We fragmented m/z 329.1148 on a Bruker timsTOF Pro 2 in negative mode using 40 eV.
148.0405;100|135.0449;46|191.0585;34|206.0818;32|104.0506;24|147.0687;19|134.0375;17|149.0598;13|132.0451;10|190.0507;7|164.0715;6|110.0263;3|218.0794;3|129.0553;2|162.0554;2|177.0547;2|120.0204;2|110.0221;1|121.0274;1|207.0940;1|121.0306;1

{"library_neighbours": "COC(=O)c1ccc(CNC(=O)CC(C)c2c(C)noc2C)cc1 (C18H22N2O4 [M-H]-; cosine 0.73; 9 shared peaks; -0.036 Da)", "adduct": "[M-H]-", "formula": "C17H18N2O5", "fragments": "191.0585 C10H9NO3-; 148.0405 C8H6NO2-; 135.0449 C8H7O2-", "smiles": "c1(C(=O)OC)ccc(CNC(=O)CCNC(=O)c2ccco2)cc1", "name": "methyl 4-({3-[(furan-2-yl)formamido]propanamido}methyl)benzoate"}
